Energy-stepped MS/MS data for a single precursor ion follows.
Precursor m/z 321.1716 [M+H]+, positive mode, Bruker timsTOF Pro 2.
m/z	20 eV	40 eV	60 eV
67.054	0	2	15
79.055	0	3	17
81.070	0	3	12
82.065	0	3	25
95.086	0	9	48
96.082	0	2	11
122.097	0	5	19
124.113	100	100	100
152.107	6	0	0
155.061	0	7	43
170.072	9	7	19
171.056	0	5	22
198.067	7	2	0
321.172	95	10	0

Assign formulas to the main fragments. 170.072 C10H8N3+, 124.113 C8H14N+, 122.097 C8H12N+, 96.082 C6H10N+, 95.086 C7H11+, 82.065 C5H8N+, 81.070 C6H9+, 79.055 C6H7+. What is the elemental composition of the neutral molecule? C19H20N4O. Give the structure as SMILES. c1cc(-c2noc(C34CCCCC3NCC4)n2)c2cccnc2c1.
